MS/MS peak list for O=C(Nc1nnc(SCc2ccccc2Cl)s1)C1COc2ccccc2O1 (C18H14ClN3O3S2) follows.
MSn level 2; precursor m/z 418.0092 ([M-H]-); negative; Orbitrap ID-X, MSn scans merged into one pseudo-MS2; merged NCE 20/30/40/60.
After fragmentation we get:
LOW ABUNDANCE [up to 5%] | 157.9485
LESS ABUNDANT [5 to 30%] | 97.9819 / 108.0215 / 109.0296 / 183.9641 / 235.0180 / 418.0085
ABUNDANT [over 30%] | 57.9755 / 66.0097 / 93.0346 / 121.0295 / 130.9616 / 149.0243 / 151.9923 / 203.0460 / 292.9928
